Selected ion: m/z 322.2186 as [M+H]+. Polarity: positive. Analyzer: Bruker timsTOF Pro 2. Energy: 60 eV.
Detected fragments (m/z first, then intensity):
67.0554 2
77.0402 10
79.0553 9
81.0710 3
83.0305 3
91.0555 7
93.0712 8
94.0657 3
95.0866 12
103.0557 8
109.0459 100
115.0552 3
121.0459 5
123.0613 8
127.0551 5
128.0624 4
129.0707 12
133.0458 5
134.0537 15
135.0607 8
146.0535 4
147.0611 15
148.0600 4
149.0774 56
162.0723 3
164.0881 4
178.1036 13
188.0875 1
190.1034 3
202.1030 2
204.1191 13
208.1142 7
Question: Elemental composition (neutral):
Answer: C19H28FNO2
Question: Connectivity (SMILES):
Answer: OC(CN1CCC(c2ccccc2F)C1)CC1(O)CCCCC1
Question: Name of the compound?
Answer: 1-{3-[3-(2-fluorophenyl)pyrrolidin-1-yl]-2-hydroxypropyl}cyclohexan-1-ol
